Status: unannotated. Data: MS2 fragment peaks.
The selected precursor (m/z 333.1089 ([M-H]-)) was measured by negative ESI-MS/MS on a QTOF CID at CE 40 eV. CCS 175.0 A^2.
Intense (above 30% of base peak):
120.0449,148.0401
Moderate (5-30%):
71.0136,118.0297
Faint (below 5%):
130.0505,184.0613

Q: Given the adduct [M-H]-, what is the neutral mass? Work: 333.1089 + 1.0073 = 334.1162 Da.
Formula: C16H18N2O6, -0.9 ppm, RDBE 9 (one of 77 candidates at 10 ppm).
Formulas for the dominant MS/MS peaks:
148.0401 C8H6NO2-, loss of C8H11NO4
130.0505 C5H8NO3-, loss of C11H9NO3
120.0449 C7H6NO-, loss of C9H11NO5
118.0297 C7H4NO-, loss of C9H13NO5
71.0136 C3H3O2-, loss of C13H14N2O4
Candidate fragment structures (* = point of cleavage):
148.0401 *N1C(=O)COc2ccccc21
130.0505 *N1CCOCC1C(=O)O
71.0136 *CC(*)C(=O)O
So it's c1ccc2c(c1)N(CCC(=O)N1CCOCC1C(=O)O)C(=O)CO2, which fits C16H18N2O6.
